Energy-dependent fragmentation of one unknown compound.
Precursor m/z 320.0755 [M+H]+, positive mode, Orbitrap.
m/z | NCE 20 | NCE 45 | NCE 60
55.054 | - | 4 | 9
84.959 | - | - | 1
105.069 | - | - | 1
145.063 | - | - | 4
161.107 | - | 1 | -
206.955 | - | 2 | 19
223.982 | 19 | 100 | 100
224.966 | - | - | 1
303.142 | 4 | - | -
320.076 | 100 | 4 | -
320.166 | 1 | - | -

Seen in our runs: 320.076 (C15H19BrN3+) tops the low-energy scan, 223.982 (C8H7BrN3+) tops the high-energy scan.
Q: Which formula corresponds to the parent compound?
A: C15H18BrN3
Q: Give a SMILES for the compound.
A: Brc1ccc2ncnc(NC3CCCCCC3)c2c1
